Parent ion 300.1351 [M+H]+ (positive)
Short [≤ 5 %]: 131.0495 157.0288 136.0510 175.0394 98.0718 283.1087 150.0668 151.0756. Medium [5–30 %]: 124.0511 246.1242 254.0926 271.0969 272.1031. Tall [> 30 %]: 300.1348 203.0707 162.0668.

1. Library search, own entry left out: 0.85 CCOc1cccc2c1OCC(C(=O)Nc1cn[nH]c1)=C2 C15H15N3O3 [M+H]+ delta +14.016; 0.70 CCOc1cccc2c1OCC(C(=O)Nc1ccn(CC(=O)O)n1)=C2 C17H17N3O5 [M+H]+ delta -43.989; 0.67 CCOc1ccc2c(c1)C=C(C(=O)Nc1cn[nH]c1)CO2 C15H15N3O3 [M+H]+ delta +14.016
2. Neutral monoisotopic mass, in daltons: 299.1270
3. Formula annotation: C16H17N3O3
4. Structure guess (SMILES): CCOc1cccc2c1OCC(C(=O)Nc1cnn(C)c1)=C2
5. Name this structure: 8-ethoxy-N-(1-methyl-1H-pyrazol-4-yl)-2H-chromene-3-carboxamide
6. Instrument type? Bruker timsTOF Pro 2
7. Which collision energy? 20 eV
8. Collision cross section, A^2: 182.8
